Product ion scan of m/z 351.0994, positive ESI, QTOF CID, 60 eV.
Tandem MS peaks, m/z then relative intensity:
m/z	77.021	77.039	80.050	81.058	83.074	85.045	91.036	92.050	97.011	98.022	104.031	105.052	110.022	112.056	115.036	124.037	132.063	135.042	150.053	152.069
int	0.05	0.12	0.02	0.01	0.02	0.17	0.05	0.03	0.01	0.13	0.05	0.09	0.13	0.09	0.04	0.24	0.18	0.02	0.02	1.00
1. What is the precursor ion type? [M+H]+
2. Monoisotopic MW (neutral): 350.0912
3. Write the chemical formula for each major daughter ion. 152.069 C6H9F3N+, 132.063 C6H8F2N+, 124.037 C4H5F3N+, 110.022 C3H3F3N+, 98.022 C2H3F3N+
4. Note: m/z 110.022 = C3H3F3N+
5. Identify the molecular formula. C14H17F3N2O3S
6. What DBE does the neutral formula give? 6
7. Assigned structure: CC(=O)N1CC(NS(=O)(=O)c2ccccc2)CCC1C(F)(F)F
